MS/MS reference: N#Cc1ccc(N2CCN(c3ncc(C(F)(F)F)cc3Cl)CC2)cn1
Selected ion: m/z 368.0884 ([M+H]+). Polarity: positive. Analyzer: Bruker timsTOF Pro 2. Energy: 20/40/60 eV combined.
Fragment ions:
368.089[100] [C16H14ClF3N5+];
223.025[64] [C8H7ClF3N2+];
348.082[64] [C16H13ClF2N5+];
179.983[25] [C6H2ClF3N+];
146.072[20] [C8H8N3+];
235.025[13] [C9H7ClF3N2+];
119.061[12] [C7H7N2+]
